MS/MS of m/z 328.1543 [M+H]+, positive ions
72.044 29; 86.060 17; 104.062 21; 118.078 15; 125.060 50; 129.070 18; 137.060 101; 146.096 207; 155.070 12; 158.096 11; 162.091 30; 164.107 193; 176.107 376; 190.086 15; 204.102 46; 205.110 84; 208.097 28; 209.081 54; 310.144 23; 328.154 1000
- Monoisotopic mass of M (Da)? 327.1471
- Possible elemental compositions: C19H21NO4 (-0.1 ppm), C12H21N7O2S (-2.2 ppm), C13H30NO2PS2 (+4.5 ppm), C12H18FN7O3 (+4.6 ppm); 20 CHNOPSFCl formulas within 5 ppm
- What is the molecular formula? C19H21NO4
- Rings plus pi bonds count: 10
- SMILES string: COc1ccccc1OCC(=O)N1CCOC(c2ccccc2)C1
- MS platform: Orbitrap ID-X
- Energy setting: NCE 20%
